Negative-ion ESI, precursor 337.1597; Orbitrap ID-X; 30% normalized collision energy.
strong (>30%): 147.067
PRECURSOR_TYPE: [M-H]-. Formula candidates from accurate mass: C25H22O (-0.3 ppm), C15H20F2N6O (+0.9 ppm), C16H31ClO3S (-3.7 ppm); 24 CHNOPSFCl formulas within 5 ppm. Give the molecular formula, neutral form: C15H20F2N6O. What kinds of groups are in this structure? tertiary amine; urea; piperidine; pyrazole; pyrimidine. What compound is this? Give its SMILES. Cc1cc2nccc(NC(=O)NC3CCN(CC(F)F)CC3)n2n1.
